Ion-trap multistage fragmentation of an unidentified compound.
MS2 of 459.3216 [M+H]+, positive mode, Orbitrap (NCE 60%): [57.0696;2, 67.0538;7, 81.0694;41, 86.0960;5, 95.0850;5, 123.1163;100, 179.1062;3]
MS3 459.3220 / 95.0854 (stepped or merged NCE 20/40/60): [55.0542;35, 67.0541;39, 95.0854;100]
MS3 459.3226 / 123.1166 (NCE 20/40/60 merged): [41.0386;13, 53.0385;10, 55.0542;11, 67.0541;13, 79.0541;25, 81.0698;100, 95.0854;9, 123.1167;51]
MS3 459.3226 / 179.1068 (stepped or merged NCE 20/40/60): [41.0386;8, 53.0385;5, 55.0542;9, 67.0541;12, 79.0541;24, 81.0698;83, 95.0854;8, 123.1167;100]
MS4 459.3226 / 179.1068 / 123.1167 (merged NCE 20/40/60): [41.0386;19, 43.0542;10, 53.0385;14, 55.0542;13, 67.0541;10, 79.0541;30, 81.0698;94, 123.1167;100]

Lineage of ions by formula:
C27H43N2O4+, minus C20H32N2O4 gives C7H11+
C27H43N2O4+, minus C18H28N2O4 gives C9H15+
C27H43N2O4+, minus C16H28N2O2 gives C11H15O2+, minus C2O2 gives C9H15+
- Formula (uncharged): C27H42N2O4
- Please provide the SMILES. CC12CCC(C(=O)NCCCCCNC(=O)C34CCC(C)(C(=O)C3)C4(C)C)(CC1=O)C2(C)C
